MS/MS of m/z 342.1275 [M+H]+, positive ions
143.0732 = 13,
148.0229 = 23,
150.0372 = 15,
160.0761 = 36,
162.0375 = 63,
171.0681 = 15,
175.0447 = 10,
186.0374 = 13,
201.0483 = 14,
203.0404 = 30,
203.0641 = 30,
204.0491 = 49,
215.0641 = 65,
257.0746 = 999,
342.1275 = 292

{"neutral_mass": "341.1198", "formula": "C18H19N3O2S", "fragments": "257.0746 C14H13N2OS+; 215.0641 C12H11N2S+", "smiles": "O=C1CCc2cc(-c3csc(CCN4CCCC4=O)n3)ccc2N1", "instrument": "Bruker timsTOF Pro 2", "collision_energy": "20/40/60 eV combined", "ccs": "185.3"}
